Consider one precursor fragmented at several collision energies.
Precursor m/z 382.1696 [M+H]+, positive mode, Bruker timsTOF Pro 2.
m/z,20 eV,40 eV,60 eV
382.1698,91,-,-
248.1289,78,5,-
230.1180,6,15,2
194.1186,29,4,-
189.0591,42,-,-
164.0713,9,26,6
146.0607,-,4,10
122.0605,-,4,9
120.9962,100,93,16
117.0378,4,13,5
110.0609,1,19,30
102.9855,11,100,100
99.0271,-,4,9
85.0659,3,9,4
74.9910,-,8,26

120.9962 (C3H5O3S+) dominates at low energy and 102.9855 (C3H3O2S+) at high energy.
Note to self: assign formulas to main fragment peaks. 248.1289 C14H18NO3+, 230.1180 C14H16NO2+, 194.1186 C11H16NO2+, 189.0591 C8H13O3S+, 164.0713 C9H10NO2+, 146.0607 C9H8NO+, 120.9962 C3H5O3S+, 117.0378 C5H9OS+
What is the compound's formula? C19H27NO5S
SMILES: O=C(CCS(=O)(=O)C1CCCC1)Nc1cccc(OCC2CCCO2)c1
